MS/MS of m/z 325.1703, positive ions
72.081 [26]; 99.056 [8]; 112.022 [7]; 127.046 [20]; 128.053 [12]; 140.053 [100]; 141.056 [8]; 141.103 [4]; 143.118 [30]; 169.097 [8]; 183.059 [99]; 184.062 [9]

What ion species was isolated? [M+H]+
Which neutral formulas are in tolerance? C14H29ClN2O2S (-2.5 ppm), C15H24N4O2S (+3.2 ppm), C7H20F4N8O2 (-4.7 ppm); 31 CHNOPSFCl formulas within 10 ppm
What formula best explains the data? C15H24N4O2S
Best-matching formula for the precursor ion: C15H25N4O2S+
Which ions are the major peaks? 183.059 C8H11N2OS+; 143.118 C7H15N2O+; 140.053 C7H10NS+
Groups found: lactam; urea; thiazole
Best-matching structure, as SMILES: c1(C)csc(C(C)CNC(=O)NC2CCN(C(C)C)C2=O)n1
Compound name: 1-[2-(4-methyl-1,3-thiazol-2-yl)propyl]-3-[2-oxo-1-(propan-2-yl)pyrrolidin-3-yl]urea
MS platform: Bruker timsTOF Pro 2
CE: 40 eV
